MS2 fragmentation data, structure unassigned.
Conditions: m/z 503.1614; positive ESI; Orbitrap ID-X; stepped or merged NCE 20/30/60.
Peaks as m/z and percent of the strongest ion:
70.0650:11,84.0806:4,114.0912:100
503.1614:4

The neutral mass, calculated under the [M+H]+ assumption, is 503.1614 - 1.0073 = 502.1541 Da.
Elemental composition C25H28Cl2N4O3 (+0.6 ppm, RDBE 13), picked from 224 formulas within 5 ppm.
Working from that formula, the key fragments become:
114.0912 C6H12NO+, loss of C19H17Cl2N3O2
84.0806 C5H10N+, loss of C20H19Cl2N3O3
70.0650 C4H8N+, loss of C21H21Cl2N3O3
Fragments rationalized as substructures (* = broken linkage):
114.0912 *CCN1CCOCC1
70.0650 *NC(*)CCC
Compound: c1cc(Cl)nc(C=C(C#N)C(=O)NC(CCC)c2ccc(OCCN3CCOCC3)cc2)c1Cl; Formula: C25H28Cl2N4O3
